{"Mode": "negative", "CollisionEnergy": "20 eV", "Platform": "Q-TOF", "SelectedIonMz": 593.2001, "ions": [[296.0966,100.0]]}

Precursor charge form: [2M-H]-. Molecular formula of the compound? C14H19NO4S. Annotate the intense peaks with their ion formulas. 296.0966 C14H18NO4S-.
